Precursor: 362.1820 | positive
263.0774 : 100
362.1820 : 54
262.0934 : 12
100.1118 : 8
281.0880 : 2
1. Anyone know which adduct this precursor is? [M+H]+
2. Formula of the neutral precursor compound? C17H23N5O4
3. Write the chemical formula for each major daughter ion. 263.0774 C11H11N4O4+; 262.0934 C11H12N5O3+; 100.1118 C6H14N+
4. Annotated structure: O=c1[nH]c2c(nc1CCC(=O)NC1CCCCC1)c(=O)n(C)c(=O)n2C
5. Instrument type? Orbitrap ID-X
6. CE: NCE 15
